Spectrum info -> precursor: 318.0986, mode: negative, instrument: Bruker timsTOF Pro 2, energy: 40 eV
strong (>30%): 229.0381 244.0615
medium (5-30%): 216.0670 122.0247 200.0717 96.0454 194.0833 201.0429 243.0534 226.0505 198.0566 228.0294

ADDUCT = [M-H]-
FORMULA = C16H17NO6
FRAGMENTS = 244.0615 C13H10NO4-; 122.0247 C6H4NO2-; 96.0454 C5H6NO-
SMILES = COc1cc(C)c(C(=O)NCc2ccc(C(=O)O)o2)cc1OC
